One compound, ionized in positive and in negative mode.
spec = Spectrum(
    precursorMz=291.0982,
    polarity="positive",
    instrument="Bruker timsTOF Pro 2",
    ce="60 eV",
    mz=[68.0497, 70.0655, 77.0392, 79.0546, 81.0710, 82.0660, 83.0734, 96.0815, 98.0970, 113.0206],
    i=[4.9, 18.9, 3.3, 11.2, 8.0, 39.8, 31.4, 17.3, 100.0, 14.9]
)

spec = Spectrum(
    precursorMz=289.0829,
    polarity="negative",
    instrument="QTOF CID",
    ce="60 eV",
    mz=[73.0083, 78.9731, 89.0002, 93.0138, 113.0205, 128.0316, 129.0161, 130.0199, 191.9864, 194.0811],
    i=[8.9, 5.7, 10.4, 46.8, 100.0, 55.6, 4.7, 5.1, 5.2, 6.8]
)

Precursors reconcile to 290.0909 from 291.0982 as [M+H]+, 290.0902 from 289.0829 as [M-H]-.
{"formula": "C12H16F2N2O2S", "fragments": "from the [M-H]- precursor, 130.0199 C4H6N2OS-, 113.0205 C6H3F2-, 93.0138 C6H2F-, 78.9731 HNO2S-, 73.0083 C6H-", "name": "3,4-difluoro-N-(2-methylpiperidin-3-yl)benzene-1-sulfonamide", "smiles": "CC1NCCCC1NS(=O)(=O)c1ccc(F)c(F)c1"}
